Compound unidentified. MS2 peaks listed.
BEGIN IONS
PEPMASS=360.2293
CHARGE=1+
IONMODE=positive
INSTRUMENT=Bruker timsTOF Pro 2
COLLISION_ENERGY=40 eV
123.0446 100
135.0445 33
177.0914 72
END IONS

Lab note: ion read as [M+H]+, so M = 360.2293 - 1.0073 = 359.2220 Da.
There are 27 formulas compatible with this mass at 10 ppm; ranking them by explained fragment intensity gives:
C13H29N9OS +1.2 ppm, 100%
C20H29N3O3 +3.2 ppm, 100%
C15H30ClN7O +5.5 ppm, 100%
C14H30N7O2P +6.0 ppm, 100%
C15H27F2N7O -6.9 ppm, 100%
Rather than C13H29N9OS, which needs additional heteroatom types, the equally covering C20H29N3O3 is selected (+3.2 ppm, RDBE 8).
Formulas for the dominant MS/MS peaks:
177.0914 C11H13O2+, loss of C9H17N3O
135.0445 C8H7O2+, loss of C12H23N3O
123.0446 C7H7O2+, loss of C13H23N3O
For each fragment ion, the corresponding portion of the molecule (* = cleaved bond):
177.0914 *Cc1ccc2c(c1)OCCCCO2
So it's CC(C)N1C(=O)NC2CN(Cc3ccc4c(c3)OCCCCO4)CCC21, which fits C20H29N3O3.
